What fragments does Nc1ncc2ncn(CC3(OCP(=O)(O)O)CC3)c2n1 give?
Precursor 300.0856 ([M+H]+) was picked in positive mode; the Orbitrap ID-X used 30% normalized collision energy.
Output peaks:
mz,intensity,formula
71.049,16,C4H7O+
113.000,5,CH6O4P+
136.062,100,C5H6N5+
165.031,7,C5H10O4P+
